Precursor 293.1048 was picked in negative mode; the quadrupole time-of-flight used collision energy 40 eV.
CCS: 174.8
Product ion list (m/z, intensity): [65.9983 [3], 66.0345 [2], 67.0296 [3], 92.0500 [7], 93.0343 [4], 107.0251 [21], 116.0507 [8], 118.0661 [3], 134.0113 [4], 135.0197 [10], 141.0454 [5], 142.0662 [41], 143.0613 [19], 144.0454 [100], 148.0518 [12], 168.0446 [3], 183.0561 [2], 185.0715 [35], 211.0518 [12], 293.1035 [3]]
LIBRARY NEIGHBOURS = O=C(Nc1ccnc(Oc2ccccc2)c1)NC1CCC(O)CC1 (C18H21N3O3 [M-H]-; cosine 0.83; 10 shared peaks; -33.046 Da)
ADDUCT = [M-H]-
NEUTRAL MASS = 294.1117
FORMULA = C16H14N4O2
FRAGMENTS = 185.0715 C11H9N2O-; 142.0662 C10H8N-; 107.0251 C5H3N2O-
NAME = N-(2-phenoxypyridin-4-yl)-2-(1H-pyrazol-1-yl)acetamide
SMILES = c1ccccc1Oc1cc(NC(=O)Cn2cccn2)ccn1
